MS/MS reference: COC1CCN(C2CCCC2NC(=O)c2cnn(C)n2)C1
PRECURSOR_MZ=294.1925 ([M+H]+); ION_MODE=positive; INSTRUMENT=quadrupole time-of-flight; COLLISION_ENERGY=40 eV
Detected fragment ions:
|| ProductMz || INTENSITY || Ion ||
|| 67.054 || 26 || C5H7+ ||
|| 110.035 || 1000 || C4H4N3O+ ||
|| 127.062 || 149 || C4H7N4O+ ||
|| 193.108 || 112 || C9H13N4O+ ||
